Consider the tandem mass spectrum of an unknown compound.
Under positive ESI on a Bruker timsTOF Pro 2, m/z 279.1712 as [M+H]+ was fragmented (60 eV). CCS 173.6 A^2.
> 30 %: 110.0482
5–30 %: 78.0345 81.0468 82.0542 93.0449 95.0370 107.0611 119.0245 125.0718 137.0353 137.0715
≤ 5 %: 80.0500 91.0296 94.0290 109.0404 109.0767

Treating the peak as [M+H]+ leaves a neutral of 279.1712 - 1.0073 = 278.1639 Da.
Mass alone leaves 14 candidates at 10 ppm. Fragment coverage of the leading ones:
C8H22N8OS +0.7 ppm, 55%
C15H22N2O3 +3.2 ppm, 86%
C9H23N6O2P +6.9 ppm, 59%
C8H19FN8O2 +8.7 ppm, 59%
C10H20F2N6O -9.9 ppm, 59%
Most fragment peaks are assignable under C15H22N2O3, so it is kept (+3.2 ppm, RDBE 6).
Fragment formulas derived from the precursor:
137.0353 C6H5N2O2+, loss of C9H18O
110.0482 C5H6N2O+, loss of C10H17O2
95.0370 C5H5NO+, loss of C10H18NO2
82.0542 C4H6N2+, loss of C11H17O3
78.0345 C5H4N+, loss of C10H19NO3
The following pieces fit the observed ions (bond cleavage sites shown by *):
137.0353 *Oc1ncccc1NC(*)=O
110.0482 *Nc1cccnc1O*
95.0370 *Oc1ncccc1*
78.0345 *c1cccnc1*
Structure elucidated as COc1ncccc1NC(=O)COC1CCC(C)CC1; its formula is C15H22N2O3.
Note: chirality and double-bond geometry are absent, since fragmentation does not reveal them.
